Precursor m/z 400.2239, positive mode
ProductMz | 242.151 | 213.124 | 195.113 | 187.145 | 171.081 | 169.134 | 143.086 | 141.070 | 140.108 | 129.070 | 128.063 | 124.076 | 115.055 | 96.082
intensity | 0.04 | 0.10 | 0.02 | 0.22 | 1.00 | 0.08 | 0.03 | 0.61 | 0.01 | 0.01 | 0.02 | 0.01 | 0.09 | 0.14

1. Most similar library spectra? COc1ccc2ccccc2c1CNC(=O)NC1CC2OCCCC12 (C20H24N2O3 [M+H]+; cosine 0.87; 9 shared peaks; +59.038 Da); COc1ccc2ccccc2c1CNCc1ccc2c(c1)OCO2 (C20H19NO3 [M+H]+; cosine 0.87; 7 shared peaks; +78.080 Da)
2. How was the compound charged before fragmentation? [M+H]+
3. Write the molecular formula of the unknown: C22H29N3O4
4. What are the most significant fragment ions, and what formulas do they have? 242.151 C11H20N3O3+; 213.124 C10H17N2O3+; 187.145 C9H19N2O2+; 171.081 C12H11O+; 169.134 C9H17N2O+; 141.070 C11H9+; 115.055 C9H7+; 96.082 C6H10N+
5. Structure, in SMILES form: COc1ccc2ccccc2c1CNC(=O)N1CCCC(O)(CC(=O)N(C)C)C1
6. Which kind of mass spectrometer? Bruker timsTOF Pro 2
7. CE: stepped 20/40/60 eV
8. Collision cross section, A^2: 190.0
